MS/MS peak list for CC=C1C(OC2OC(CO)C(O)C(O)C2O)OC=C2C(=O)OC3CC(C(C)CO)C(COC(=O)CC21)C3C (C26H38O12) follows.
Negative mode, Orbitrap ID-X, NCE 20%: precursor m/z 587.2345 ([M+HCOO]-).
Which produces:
Ion m/z|RelativeIntensity|Annotation
379.1739|1000|C20H27O7-
44.9978|591|CHO2-
179.0555|145|C6H11O6-
89.0239|104|C3H5O3-
587.2318|58|
119.0346|48|C4H7O4-
309.1326|46|C16H21O6-
101.0240|43|C4H5O3-
